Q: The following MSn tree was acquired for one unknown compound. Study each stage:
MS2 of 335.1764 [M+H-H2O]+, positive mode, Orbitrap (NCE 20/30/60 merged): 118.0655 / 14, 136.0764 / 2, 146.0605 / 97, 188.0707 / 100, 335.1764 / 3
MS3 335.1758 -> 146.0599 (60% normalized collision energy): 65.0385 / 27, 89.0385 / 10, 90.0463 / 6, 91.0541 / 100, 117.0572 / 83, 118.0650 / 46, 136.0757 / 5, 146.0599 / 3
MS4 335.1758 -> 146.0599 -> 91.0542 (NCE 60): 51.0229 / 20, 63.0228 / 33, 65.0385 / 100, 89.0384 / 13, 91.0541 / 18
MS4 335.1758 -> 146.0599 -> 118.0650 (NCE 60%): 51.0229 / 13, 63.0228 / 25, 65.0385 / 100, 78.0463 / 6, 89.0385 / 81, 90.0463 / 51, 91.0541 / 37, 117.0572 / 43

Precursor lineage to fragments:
C21H23N2O2+ -(C12H15NO)-> C9H8NO+ -(C2HNO)-> C7H7+
C21H23N2O2+ -(C12H15NO)-> C9H8NO+ -(CO)-> C8H8N+
- Formula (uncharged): C21H24N2O3
- SMILES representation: CC(=O)N1CCc2cc(C(=O)NCC(O)c3cc(C)cc(C)c3)ccc21
